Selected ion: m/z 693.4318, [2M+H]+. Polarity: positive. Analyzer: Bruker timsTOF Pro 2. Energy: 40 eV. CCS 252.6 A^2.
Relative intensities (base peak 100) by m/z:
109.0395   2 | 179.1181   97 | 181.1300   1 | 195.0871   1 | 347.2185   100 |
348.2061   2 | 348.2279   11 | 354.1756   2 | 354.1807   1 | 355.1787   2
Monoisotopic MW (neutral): 346.2117. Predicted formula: C17H26N6O2. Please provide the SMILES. CCC(CC)n1ncc(C(=O)N2CCCC(c3nc(=O)[nH][nH]3)C2)c1C.
